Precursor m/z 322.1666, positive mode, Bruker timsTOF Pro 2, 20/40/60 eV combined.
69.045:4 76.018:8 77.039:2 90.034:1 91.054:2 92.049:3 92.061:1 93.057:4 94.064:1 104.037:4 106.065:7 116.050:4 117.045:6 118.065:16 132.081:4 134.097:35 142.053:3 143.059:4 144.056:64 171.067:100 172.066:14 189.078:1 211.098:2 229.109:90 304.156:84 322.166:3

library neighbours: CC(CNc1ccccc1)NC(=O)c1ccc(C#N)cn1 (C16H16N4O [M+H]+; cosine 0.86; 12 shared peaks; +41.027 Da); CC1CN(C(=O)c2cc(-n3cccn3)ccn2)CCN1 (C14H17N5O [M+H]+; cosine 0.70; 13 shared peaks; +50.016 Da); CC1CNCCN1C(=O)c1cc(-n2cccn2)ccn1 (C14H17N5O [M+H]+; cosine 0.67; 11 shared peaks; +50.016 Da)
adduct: [M+H]+
neutral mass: 321.1590
formula: C18H19N5O
fragments: 304.156 C18H18N5+; 229.109 C12H13N4O+; 171.067 C9H7N4+
smiles: n1cccn1-c1ccnc(C(=O)NC(C)CNc2ccccc2)c1
name: N-[1-(phenylamino)propan-2-yl]-4-(1H-pyrazol-1-yl)pyridine-2-carboxamide
